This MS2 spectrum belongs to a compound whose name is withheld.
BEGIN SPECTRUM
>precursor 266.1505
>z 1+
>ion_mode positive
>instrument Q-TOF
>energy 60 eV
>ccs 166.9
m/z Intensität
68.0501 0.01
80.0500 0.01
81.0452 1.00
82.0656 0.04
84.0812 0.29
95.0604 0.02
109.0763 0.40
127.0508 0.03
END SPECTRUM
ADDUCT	[M+H]+
FORMULA	C13H19N3O3
SMILES	C(=O)(O)C1CCCCN1C(=O)Cc1cnn(CC)c1
